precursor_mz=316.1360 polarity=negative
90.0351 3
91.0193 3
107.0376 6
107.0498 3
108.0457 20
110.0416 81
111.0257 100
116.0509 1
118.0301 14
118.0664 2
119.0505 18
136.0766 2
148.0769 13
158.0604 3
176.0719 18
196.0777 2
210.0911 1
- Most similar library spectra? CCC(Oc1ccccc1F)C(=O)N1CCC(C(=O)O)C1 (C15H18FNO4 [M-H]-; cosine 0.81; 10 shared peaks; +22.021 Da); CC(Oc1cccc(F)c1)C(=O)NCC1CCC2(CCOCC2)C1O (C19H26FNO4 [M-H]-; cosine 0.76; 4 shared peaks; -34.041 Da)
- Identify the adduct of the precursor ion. [M-H]-
- Neutral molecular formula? C18H20FNO3
- What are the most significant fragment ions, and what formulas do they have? 176.0719 C10H10NO2-; 111.0257 C6H4FO-; 108.0457 C6H6NO-
- Structural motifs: amide; phenol; benzene ring; aryl fluoride
- Which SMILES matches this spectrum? CCC(Oc1ccccc1F)C(=O)NCCc1ccccc1O
- So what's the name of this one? 2-(2-fluorophenoxy)-N-[2-(2-hydroxyphenyl)ethyl]butanamide
- Instrument: Bruker timsTOF Pro 2
- Energy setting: 40 eV
- Collision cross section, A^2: 173.9
